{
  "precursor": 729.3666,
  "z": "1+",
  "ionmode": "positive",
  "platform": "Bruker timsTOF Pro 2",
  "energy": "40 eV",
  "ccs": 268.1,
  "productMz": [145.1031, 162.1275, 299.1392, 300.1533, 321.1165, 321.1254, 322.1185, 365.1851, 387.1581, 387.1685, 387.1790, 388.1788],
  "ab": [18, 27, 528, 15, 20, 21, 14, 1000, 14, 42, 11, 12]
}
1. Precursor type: [2M+H]+
2. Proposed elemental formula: C22H24N2O3
3. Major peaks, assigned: 365.1851 C22H25N2O3+, 299.1392 C17H19N2O3+
4. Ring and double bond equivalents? 12
5. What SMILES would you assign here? O=C(CN1C(=O)C2C3C=CC(C3)C2C1=O)NCC1(c2ccccc2)CCC1
